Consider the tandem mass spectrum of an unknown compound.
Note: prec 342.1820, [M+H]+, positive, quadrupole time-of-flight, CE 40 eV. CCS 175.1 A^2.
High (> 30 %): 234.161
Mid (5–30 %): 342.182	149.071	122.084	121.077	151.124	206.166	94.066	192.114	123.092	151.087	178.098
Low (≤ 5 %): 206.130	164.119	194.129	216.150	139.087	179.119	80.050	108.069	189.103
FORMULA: C19H23N3O3
GROUPS: amide; aniline nitrogen; benzene ring; pyridine
SMILES: CCN(CC1COc2ccccc2O1)C(=O)c1ccnc(N(C)C)c1
